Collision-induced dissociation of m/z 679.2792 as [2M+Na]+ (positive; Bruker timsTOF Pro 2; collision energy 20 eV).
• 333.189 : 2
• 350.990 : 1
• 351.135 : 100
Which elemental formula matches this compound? C16H17FN6O
